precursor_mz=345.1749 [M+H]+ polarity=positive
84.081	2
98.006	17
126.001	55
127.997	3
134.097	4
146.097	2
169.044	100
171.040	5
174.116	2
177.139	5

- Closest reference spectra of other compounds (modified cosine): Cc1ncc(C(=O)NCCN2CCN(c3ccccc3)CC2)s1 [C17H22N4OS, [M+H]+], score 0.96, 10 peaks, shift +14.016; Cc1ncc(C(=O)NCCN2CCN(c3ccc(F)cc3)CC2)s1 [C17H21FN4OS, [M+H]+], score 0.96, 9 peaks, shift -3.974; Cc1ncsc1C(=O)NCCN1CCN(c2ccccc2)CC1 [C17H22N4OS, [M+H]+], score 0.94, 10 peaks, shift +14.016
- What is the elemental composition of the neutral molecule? C18H24N4OS
- Which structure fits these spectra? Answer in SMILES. C(CNC(=O)c1cnc(C)s1)N1CCN(c2cccc(C)c2)CC1
- Instrument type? Bruker timsTOF Pro 2
- Energy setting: 40 eV
- Collision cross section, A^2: 191.5
